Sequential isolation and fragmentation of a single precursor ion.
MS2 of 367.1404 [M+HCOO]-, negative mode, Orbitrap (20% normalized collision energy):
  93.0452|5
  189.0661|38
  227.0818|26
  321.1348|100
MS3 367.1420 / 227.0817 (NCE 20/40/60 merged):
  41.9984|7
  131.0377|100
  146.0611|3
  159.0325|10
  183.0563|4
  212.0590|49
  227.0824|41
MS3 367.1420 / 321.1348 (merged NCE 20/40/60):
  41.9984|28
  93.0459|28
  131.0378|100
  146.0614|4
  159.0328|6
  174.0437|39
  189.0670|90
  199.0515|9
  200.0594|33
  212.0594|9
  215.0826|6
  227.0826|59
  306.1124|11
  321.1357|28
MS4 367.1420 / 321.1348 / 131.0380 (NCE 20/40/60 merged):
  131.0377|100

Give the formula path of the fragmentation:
C19H19N4O4-, minus C6H8N2O2 gives C13H11N2O2-
C19H19N4O4-, minus CH2O2 gives C18H17N4O2-, minus C10H12N3O gives C8H5NO-
Molecular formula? C18H18N4O2. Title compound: 6-methoxy-N-[1-(pyridin-2-yl)azetidin-3-yl]-1H-indole-2-carboxamide. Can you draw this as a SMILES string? COc1ccc2cc(C(=O)NC3CN(c4ccccn4)C3)[nH]c2c1.
